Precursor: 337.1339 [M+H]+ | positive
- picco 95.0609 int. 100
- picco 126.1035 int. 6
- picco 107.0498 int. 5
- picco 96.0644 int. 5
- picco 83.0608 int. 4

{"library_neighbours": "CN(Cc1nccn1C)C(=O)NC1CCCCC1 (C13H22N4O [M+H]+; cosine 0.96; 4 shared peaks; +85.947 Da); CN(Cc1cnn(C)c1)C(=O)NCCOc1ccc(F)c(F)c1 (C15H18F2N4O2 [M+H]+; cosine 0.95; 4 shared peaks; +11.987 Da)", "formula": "C15H20N4O3S", "fragments": "126.1035 C6H12N3+, 95.0609 C5H7N2+, 83.0608 C4H7N2+", "smiles": "CN(Cc1cnn(C)c1)C(=O)NCc1ccc(S(C)(=O)=O)cc1", "name": "1-[(4-methanesulfonylphenyl)methyl]-3-methyl-3-[(1-methyl-1H-pyrazol-4-yl)methyl]urea", "instrument": "Bruker timsTOF Pro 2", "collision_energy": "40 eV"}
